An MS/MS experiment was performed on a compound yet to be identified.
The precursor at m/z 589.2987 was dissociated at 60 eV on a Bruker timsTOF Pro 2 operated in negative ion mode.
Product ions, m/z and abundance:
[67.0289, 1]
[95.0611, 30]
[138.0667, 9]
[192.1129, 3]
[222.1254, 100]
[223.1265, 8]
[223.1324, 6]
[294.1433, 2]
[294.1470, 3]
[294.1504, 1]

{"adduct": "[2M-H]-", "formula": "C14H21N3O4", "smiles": "CCn1cc(C(=O)N(CCC(=O)O)CC2CCCO2)cn1", "name": "3-[1-(1-ethyl-1H-pyrazol-4-yl)-N-[(oxolan-2-yl)methyl]formamido]propanoic acid"}
